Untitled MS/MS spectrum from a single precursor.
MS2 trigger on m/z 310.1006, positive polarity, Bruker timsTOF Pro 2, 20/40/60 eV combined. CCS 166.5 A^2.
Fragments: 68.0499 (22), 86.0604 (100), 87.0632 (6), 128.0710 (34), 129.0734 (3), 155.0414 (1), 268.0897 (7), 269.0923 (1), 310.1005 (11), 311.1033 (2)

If [M+H]+ is correct, the neutral compound is 310.1006 - 1.0073 = 309.0933 Da.
Accurate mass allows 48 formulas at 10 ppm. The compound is C14H13F2N3O3 (+2.7 ppm, 9 rings plus double bonds).
Subformula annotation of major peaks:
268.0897 C12H12F2N3O2+, loss of ketene (C2H2O)
128.0710 C6H10NO2+, loss of C8H4F2N2O
86.0604 C4H8NO+, loss of C10H6F2N2O2
68.0499 C4H6N+, loss of C10H8F2N2O3
Substructure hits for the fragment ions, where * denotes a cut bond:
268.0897 *N1CC(O)CC1c1nc(-c2ccc(F)c(F)c2)no1
128.0710 *C1CC(O)CN1C(C)=O
86.0604 *C1CC(O)CN1*
Formula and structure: C14H13F2N3O3; CC(=O)N1CC(O)CC1c1nc(-c2ccc(F)c(F)c2)no1
